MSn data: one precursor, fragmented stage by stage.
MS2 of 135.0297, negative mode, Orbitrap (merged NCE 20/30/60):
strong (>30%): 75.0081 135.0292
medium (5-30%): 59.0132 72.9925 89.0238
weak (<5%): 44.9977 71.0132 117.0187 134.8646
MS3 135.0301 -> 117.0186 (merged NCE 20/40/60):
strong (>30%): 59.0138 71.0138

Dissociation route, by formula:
C4H7O5- -(H2O)-> C4H5O4-
ADDUCT: [M-H]-
FORMULA: C4H8O5
CLASS: Organic oxygen compounds / Organooxygen compounds
SMILES: O=C(O)C(O)C(O)CO
NAME: L-threonic acid
REPORTED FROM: Arabidopsis thaliana, Solanum lycopersicum and others
